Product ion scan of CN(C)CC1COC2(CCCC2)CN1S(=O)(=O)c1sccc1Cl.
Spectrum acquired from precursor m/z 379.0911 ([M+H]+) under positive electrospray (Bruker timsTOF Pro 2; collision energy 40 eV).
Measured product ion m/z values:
#ProductMz | abundance [%]
140.107 | 100
180.918 | 66
81.070 | 45
209.945 | 22
102.092 | 14
79.055 | 11
299.029 | 10
153.115 | 9
379.091 | 9
223.960 | 7
110.097 | 7
139.099 | 6
122.096 | 4
84.081 | 4
197.165 | 4
304.023 | 3
164.923 | 3
112.113 | 3
132.951 | 3
154.123 | 3
